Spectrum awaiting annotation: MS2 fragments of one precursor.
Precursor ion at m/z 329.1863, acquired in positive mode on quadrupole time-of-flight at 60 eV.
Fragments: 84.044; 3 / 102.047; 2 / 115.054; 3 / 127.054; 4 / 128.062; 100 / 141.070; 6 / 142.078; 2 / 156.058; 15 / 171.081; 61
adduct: [M+H]+
neutral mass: 328.1787
precursor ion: C19H25N2O3+
fragments: 171.081 C12H11O+; 156.058 C11H8O+; 141.070 C11H9+; 128.062 C10H8+; 127.054 C10H7+
formula: C19H24N2O3
rdbe: 9
groups: methoxy; urea; benzene ring; morpholine
smiles: COc1ccc2cc(CNC(=O)N3CC(C)OC(C)C3)ccc2c1
